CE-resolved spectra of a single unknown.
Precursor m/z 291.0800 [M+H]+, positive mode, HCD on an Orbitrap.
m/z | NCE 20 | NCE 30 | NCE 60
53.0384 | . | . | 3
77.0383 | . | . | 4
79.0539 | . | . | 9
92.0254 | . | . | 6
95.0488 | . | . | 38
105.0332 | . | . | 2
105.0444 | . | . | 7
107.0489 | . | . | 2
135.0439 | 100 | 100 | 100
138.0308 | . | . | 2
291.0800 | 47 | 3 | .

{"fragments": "135.0439 C8H7O2+, 95.0488 C6H7O+", "formula": "C14H14N2O3S", "smiles": "COc1ccccc1C(=O)Nc1nc2c(s1)COCC2"}
